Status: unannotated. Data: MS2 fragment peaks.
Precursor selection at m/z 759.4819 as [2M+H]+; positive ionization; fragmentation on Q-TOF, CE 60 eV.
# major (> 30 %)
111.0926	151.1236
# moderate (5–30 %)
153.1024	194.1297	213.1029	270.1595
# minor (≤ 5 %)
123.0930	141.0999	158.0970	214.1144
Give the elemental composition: C22H29N5O. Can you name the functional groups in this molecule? urea, benzene ring, indole, pyrazole. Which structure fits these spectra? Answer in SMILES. CCC(NC(=O)N1CCCn2c(cc3ccccc32)C1)c1c(C)nn(C)c1C.
